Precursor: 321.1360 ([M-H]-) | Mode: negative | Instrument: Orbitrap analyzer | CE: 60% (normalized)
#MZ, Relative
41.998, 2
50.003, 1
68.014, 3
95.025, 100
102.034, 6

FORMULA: C18H18N4O2
FRAGMENTS: 102.034 C7H4N-, 95.025 C4H3N2O-
SMILES: N#Cc1ccc(C(=O)NC2CCC(Oc3ncccn3)CC2)cc1
